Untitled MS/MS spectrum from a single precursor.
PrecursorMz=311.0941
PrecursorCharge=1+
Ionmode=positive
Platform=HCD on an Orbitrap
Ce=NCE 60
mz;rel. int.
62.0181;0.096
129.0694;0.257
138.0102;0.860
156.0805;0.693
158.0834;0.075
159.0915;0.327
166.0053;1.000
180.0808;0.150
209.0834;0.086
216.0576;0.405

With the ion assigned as [M+H]+, the free molecule has mass 311.0941 - 1.0073 = 310.0868.
Accurate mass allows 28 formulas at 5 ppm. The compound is C18H15ClN2O (-1.5 ppm, 12 rings plus double bonds).
Product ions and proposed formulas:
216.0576 C13H11ClN+, loss of C5H5NO
180.0808 C13H10N+, loss of C5H6ClNO
166.0053 C8H5ClNO+, loss of C10H11N
156.0805 C11H10N+, loss of C7H6ClNO
138.0102 C7H5ClN+, loss of C11H11NO
Proposed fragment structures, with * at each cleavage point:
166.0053 *C(*)C(=O)Nc1ccccc1Cl
156.0805 *C(c1ccccc1)n1cccc1
The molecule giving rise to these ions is O=C(Nc1ccccc1Cl)C(c1ccccc1)n1cccc1 (C18H15ClN2O).
